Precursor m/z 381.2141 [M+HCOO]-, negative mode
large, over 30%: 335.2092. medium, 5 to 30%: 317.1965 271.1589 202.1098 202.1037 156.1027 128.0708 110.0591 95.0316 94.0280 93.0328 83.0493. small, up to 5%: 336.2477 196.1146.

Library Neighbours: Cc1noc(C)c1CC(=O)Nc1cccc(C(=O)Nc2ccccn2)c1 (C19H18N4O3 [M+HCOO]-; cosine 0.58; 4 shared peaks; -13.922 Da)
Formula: C17H28N4O3
Precursor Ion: C18H29N4O5-
Neutral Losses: CH2O2 (formic acid from the adduct) to 335.2092
Rdbe: 6
Smiles: CCOC1(C(=O)NCC2CC(c3nncn3C)CC2O)CCCC1
Instrument: Bruker timsTOF Pro 2
Collision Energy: 40 eV
Ccs: 193.8
